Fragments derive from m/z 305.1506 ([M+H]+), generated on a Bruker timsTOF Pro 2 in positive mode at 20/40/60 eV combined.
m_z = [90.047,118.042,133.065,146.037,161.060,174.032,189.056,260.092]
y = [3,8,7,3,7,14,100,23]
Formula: C16H20N2O4
Name: 3-[(5-methoxy-2-methyl-1-benzofuran-3-yl)formamido]-N,N-dimethylpropanamide
Smiles: COc1ccc2oc(C)c(C(=O)NCCC(=O)N(C)C)c2c1
